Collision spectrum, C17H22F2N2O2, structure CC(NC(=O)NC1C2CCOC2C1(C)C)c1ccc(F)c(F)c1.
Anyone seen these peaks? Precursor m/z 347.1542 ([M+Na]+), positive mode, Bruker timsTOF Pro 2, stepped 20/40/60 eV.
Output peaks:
abundant, above 30% of base peak: 105.070; 133.051; 161.046; 347.154. less abundant, 5-30%: 178.072; 160.062; 79.054; 79.029.
Collision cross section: 187.0
